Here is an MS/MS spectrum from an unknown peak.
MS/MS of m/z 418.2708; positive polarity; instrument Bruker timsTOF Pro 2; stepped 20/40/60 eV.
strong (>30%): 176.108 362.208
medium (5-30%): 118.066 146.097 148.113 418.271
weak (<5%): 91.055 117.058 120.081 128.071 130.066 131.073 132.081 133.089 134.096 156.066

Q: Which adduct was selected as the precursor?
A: [M+H]+
Q: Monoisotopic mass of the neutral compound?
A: 417.2628
Q: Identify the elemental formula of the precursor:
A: C23H36N3O4+
Q: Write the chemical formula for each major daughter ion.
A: 362.208 C19H28N3O4+, 176.108 C11H14NO+, 148.113 C10H14N+, 146.097 C10H12N+, 131.073 C9H9N+, 120.081 C8H10N+, 118.066 C8H8N+
Q: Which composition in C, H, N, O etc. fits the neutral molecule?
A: C23H35N3O4
Q: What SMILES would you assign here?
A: CN(Cc1ccccc1N1CCOCC1)C(=O)C1CCCN(C(=O)OC(C)(C)C)C1
